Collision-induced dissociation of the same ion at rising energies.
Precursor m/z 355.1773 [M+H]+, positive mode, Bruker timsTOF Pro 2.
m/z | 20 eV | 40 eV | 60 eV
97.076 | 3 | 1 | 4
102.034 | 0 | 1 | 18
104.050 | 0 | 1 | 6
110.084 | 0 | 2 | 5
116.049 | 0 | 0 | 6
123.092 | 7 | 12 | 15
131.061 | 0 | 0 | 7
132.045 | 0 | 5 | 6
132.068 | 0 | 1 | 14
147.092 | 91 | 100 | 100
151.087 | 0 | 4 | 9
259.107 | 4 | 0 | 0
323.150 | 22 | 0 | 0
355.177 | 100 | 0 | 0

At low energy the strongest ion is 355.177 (C19H23N4O3+), but at high energy 147.092 (C9H11N2+) outgrows it.
Formula: C19H22N4O3
Smiles: COC1CC(c2nc(C)c(C)[nH]2)N(C(=O)COc2ccc(C#N)cc2)C1
